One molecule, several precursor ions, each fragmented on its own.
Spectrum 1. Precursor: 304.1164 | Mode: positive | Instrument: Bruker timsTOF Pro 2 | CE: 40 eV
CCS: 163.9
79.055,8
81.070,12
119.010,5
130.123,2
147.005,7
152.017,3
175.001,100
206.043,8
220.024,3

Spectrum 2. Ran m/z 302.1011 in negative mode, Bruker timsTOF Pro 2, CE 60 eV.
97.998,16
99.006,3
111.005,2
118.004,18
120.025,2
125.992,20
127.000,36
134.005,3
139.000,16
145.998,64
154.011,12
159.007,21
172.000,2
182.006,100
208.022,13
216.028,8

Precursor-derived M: 303.1091 from 304.1164 as [M+H]+, 303.1084 from 302.1011 as [M-H]-.
Q: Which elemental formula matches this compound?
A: C14H16F3NO3
Q: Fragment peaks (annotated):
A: from the [M+H]+ precursor, 206.043 C8H7F3NO2+, 175.001 C7H2F3O2+, 147.005 C6H2F3O+, 81.070 C6H9+, 79.055 C6H7+
Q: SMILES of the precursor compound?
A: CN(CC1CCCCO1)C(=O)c1cc(F)c(F)c(O)c1F
